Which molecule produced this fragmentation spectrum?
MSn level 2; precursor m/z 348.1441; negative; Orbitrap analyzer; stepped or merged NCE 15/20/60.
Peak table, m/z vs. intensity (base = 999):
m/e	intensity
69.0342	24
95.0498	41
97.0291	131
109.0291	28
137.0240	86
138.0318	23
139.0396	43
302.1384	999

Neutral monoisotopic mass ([M+HCOO]-): 348.1441 - 44.9982 = 303.1459 Da
Of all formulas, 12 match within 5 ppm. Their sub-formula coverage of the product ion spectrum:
C11H22N5O3P -0.4 ppm, 100%
C12H22ClN5O2 -1.0 ppm, 100%
C15H23F2NOS -3.1 ppm, 100%
C17H21NO4 -3.8 ppm, 100%
Candidate C17H21NO4 preferred (-3.8 ppm, RDBE 8); candidates such as C11H22N5O3P achieve the same coverage only with more heteroatom kinds.
Proposed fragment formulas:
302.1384 C17H20NO4-, loss of formic acid from the adduct (CH2O2)
139.0396 C7H7O3-, loss of C11H15NO3
137.0240 C7H5O3-, loss of C11H17NO3
95.0498 C6H7O-, loss of C12H15NO5
Give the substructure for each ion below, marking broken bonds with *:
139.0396 *C(O)c1cc(O)cc(O)c1
137.0240 *C(O)c1cc(O)cc(O)c1
95.0498 *c1ccc(O)cc1
What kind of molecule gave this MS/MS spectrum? Benzene and substituted derivatives / Phenethylamines
Verdict: fenoterol, formula C17H21NO4, SMILES CC(Cc1ccc(O)cc1)NCC(O)c1cc(O)cc(O)c1.
